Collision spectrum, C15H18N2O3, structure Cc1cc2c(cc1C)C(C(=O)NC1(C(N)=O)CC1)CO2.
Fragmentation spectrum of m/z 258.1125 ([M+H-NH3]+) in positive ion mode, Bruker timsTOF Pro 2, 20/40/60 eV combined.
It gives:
Large (>30%):
119.0864; 147.0812; 230.1183
Medium (5-30%):
84.0449; 91.0545; 104.0627; 117.0704; 202.1235; 258.1139
Small (<5%):
77.0391; 103.0548; 105.0703; 115.0551
